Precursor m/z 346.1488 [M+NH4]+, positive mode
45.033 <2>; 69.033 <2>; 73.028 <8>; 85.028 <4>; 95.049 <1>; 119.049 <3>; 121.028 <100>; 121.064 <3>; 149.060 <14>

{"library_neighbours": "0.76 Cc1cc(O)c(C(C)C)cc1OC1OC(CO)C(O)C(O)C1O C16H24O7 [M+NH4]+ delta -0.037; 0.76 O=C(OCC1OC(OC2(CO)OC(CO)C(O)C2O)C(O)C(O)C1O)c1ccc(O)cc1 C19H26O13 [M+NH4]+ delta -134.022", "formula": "C15H20O8", "fragments": "149.060 C9H9O2+; 121.028 C7H5O2+; 119.049 C8H7O+; 85.028 C4H5O2+; 73.028 C3H5O2+", "class": "Lipids and lipid-like molecules > Fatty Acyls > Fatty acyl glycosides", "smiles": "O=C(CCOC1OC(CO)C(O)C(O)C1O)c1ccc(O)cc1", "main_family": "Pinaceae", "instrument": "Orbitrap ID-X", "collision_energy": "NCE 60%"}
